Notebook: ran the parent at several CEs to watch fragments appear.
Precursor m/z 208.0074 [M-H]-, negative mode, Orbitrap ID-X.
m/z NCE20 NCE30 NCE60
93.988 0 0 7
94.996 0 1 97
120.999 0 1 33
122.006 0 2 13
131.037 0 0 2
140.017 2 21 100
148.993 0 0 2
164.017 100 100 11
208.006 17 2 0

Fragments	140.017 C6H6NOS-, 122.006 C6H4NS-, 120.999 C6H3NS-
Formula	C9H7NO3S
Smiles	O=C1CSc2ccc(C(=O)O)cc2N1
